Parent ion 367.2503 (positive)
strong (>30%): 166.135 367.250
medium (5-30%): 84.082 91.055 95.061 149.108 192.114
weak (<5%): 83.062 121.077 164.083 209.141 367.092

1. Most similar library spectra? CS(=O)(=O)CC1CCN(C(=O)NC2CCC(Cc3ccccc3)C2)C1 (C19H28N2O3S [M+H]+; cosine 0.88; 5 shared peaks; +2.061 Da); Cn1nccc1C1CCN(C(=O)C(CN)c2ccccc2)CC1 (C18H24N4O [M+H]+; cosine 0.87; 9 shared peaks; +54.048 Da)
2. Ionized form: [M+H]+
3. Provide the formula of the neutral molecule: C22H30N4O
4. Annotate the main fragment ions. 192.114 C10H14N3O+, 166.135 C9H16N3+, 84.082 C5H10N+
5. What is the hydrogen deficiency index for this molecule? 10
6. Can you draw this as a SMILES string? Cn1nccc1C1CCN(C(=O)NC2CCC(Cc3ccccc3)C2)CC1
7. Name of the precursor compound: N-(3-benzylcyclopentyl)-4-(1-methyl-1H-pyrazol-5-yl)piperidine-1-carboxamide
8. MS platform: Bruker timsTOF Pro 2
9. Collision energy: 20/40/60 eV combined
10. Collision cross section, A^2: 182.7
